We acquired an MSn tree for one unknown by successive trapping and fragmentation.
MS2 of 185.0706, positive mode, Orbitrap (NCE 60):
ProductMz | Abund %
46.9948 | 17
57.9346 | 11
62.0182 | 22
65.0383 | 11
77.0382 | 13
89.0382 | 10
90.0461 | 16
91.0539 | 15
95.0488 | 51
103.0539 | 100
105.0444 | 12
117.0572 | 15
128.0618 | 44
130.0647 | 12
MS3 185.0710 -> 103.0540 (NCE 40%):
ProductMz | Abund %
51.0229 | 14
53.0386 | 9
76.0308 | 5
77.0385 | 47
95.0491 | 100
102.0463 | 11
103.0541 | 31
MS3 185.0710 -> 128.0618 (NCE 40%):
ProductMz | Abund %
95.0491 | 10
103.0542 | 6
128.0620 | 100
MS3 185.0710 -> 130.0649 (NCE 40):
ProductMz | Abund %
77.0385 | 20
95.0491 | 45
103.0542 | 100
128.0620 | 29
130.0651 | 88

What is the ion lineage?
C11H9N2O+ -(C2HNO)-> C9H8N+
adduct	[M+H-H2O]+
formula	C11H10N2O2
smiles	Cc1ccccc1-c1cc(C(=O)O)[nH]n1
